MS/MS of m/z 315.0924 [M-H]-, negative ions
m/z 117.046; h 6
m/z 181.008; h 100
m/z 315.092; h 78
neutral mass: 316.0994
candidate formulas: C9H15F3N4O5 (+0.7 ppm), C15H16N4O2S (+0.9 ppm), C14H18ClFN2O3 (+2.1 ppm); 59 CHNOPSFCl formulas within 10 ppm
formula: C15H16N4O2S
precursor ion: C15H15N4O2S-
smiles: N#Cc1cccc(S(=O)(=O)NCc2cnn3c2CCCC3)c1
instrument: Bruker timsTOF Pro 2
collision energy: 20 eV
ccs: 171.8
